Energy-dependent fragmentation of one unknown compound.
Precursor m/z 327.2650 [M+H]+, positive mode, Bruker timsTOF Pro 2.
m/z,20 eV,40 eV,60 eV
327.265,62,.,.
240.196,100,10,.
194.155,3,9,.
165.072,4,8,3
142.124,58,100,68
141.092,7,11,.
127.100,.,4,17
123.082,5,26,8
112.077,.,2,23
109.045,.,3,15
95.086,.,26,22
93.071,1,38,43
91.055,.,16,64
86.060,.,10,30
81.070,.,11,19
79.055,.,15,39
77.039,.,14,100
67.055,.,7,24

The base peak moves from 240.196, C14H26NO2+, at the lowest energy to 77.039, C6H5+, at the highest.
- Assign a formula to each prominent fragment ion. 240.196 C14H26NO2+, 142.124 C8H16NO+, 141.092 C8H13O2+, 127.100 C7H13NO+, 123.082 C8H11O+, 112.077 C6H10NO+, 95.086 C7H11+, 93.071 C7H9+
- Give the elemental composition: C18H34N2O3
- Structure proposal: CCOC1CC(NCC(C)(C)N2CCOCC2)C12CCOCC2
